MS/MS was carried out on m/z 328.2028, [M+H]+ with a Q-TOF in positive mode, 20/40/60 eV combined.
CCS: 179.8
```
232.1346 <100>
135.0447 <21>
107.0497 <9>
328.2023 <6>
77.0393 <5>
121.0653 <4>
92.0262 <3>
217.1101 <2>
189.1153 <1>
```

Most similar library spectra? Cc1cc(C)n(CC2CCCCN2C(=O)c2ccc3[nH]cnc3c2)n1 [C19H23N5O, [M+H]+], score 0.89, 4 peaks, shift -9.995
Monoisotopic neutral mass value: 327.1947
Which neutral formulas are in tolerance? C17H30NO3P (-2.5 ppm), C19H25N3O2 (+2.6 ppm), C14H31FNO4P (-6.0 ppm), C16H29N3O2S (-7.7 ppm), C12H30FN5S2 (+8.7 ppm); 28 CHNOPSFCl formulas within 10 ppm
Anyone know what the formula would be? C19H25N3O2
Assign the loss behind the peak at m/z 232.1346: C5H8N2
Any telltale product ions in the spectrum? 135.0447 = methylenedioxybenzyl or methoxybenzoyl, 77.0393 = phenyl
Structure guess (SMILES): COc1cccc(C(=O)N2CCCCC2Cn2nc(C)cc2C)c1
